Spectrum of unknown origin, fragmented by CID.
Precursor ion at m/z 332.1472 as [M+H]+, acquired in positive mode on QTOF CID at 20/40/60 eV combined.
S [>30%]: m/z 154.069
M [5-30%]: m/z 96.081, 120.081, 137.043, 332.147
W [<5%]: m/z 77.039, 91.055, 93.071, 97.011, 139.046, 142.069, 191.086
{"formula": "C14H25N3O2S2", "smiles": "CCS(=O)(=O)N1CCN(Cc2cnc(C(C)(C)C)s2)CC1"}
